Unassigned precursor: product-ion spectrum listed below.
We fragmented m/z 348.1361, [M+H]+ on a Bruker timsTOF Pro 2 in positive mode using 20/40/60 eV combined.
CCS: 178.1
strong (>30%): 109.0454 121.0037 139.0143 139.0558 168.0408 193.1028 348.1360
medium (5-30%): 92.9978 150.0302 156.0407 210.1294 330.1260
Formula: C17H18FN3O4
Smiles: OC(=O)c1cc(C(=O)N2CCCC2Cc2cccc(F)c2OC)n[nH]1
